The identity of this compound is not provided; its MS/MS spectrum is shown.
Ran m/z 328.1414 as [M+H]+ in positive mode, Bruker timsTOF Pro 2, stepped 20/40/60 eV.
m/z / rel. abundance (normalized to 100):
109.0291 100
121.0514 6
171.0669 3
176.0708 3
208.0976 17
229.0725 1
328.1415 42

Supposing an [M+H]+ ion, M works out to 328.1414 - 1.0073 = 327.1341 Da.
Mass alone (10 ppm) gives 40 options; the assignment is C16H17N5O3, error +3.0 ppm, RDBE 11.
Interpreting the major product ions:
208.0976 C11H14NO3+, loss of C5H4N4
121.0514 C5H5N4+, loss of C11H13NO3
109.0291 C6H5O2+, loss of C10H13N5O
Answer: C16H17N5O3, o1c(C)ccc1C(=O)N1CC(OC)CC1c1nnc2cnccn12
